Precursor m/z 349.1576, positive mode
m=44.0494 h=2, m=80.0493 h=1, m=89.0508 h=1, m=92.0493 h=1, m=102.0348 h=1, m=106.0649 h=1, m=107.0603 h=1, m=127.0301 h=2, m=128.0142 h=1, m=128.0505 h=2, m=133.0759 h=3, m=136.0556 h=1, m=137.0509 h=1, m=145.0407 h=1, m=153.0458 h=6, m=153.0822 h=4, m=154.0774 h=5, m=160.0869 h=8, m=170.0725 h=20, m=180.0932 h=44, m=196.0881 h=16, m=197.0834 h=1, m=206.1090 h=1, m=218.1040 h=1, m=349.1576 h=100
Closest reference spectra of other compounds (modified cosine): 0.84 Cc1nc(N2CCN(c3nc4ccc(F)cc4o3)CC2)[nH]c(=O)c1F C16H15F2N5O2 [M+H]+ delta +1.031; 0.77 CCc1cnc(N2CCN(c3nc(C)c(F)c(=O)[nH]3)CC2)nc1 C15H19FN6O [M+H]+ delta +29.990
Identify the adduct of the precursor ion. [M+H]+
Candidate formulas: C10H20N8O6 (-0.7 ppm), C14H28F3O2PS (+1.0 ppm), C16H18F2N6O (-2.0 ppm), C11H21FN8O2S (+3.2 ppm); 35 CHNOPSFCl formulas within 5 ppm
Which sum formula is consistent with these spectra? C16H18F2N6O
Which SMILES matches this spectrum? O=c1[nH]c(N2CCN(c3ncnc(C4CC4)c3F)CC2)nc(C)c1F
Instrument: Orbitrap ID-X
CE: stepped or merged NCE 20/45/60
